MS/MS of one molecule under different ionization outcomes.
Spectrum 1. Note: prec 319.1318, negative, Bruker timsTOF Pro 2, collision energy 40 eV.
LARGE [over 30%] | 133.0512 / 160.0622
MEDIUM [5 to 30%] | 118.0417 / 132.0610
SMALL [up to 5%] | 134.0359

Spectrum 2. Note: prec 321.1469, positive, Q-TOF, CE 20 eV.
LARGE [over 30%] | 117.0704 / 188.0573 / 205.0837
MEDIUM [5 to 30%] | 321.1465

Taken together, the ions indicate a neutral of 320.1391 from 319.1318 as [M-H]-; 320.1396 from 321.1469 as [M+H]+.
Q: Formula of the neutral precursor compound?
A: C17H16N6O
Q: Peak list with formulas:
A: from the [M+H]+ precursor, 205.0837 C8H9N6O+, 188.0573 C8H6N5O+, 117.0704 C9H9+
Q: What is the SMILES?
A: O=C(Nc1cnn(-c2ncccn2)c1)NC1CCc2ccccc21
